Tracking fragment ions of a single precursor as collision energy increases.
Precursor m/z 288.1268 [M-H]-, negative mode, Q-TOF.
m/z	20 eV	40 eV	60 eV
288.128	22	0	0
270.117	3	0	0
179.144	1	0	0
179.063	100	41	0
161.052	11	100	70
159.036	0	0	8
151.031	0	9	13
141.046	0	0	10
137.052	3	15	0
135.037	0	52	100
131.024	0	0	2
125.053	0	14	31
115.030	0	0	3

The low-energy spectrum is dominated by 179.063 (C9H8FN2O-), the high-energy spectrum by 135.037 (C7H4FN2-).
Question: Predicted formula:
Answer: C14H16FN5O
Question: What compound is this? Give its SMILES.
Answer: CCc1nc(CN2CCC(=O)Nc3cc(F)ccc32)n[nH]1
